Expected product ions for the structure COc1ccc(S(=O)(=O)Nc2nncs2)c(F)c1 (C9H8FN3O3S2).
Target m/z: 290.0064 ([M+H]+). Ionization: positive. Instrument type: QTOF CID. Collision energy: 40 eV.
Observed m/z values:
strong (>30%): 141.0354
medium (5-30%): 77.0394 95.0297 [C6H4F+] 110.0168 113.0404 [C6H6FO+] 125.0404 [C7H6FO+] 189.0027 [C7H6FO3S+]
weak (<5%): 82.0220 [C5H3F+] 97.0455 [C6H6F+]
